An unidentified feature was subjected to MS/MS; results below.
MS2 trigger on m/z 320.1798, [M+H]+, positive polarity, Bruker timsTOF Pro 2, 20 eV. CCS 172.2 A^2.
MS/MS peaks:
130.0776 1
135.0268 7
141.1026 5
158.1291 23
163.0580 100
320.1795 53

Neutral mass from [M+H]+: 320.1798 - 1.0073 = 319.1725 Da.
For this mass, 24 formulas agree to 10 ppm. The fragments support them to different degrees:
C17H25N3OS +2.2 ppm, 100%
C14H23F2N3O3 +5.6 ppm, 22%
C10H22FN9S +7.0 ppm, 79%
C17H22FN3O2 +9.1 ppm, 22%
C14H21N7O2 -9.9 ppm, 22%
Formula C17H25N3OS matches the most product ion signal (+2.2 ppm, 7 rings plus double bonds).
Explained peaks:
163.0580 C10H11S+, loss of C7H15N3O
158.1291 C7H16N3O+, loss of C10H10S
141.1026 C7H13N2O+, loss of C10H13NS
135.0268 C8H7S+, loss of C9H19N3O
Substructures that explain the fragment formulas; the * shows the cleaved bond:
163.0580 *C1CCCSc2ccccc21
158.1291 *NC1CCN(CC(N)=O)CC1
141.1026 *C1CCN(CC(N)=O)CC1
135.0268 *CCSc1ccccc1*
Everything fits N(C1CCN(CC(N)=O)CC1)C1CCCSc2ccccc21, a C17H25N3OS molecule.
